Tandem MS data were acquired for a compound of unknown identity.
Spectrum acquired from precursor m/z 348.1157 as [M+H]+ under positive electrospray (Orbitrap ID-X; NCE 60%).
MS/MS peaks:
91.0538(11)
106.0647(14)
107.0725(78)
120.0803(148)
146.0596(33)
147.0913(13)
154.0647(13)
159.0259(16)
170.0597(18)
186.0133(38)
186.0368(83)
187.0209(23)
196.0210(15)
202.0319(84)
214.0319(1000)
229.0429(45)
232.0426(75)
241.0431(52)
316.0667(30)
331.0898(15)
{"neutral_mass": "347.1092", "precursor_ion": "C20H18N3OS+", "fragments": "316.0667 C19H12N2OS+, 241.0431 C13H9N2OS+, 229.0429 C12H9N2OS+, 120.0803 C8H10N+, 107.0725 C7H9N+", "formula": "C20H17N3OS", "rdbe": "14", "groups": "aniline nitrogen, benzene ring, thiophene, pyrimidine", "smiles": "Cc1cccc(NCc2nc3scc(-c4ccccc4)c3c(=O)[nH]2)c1"}
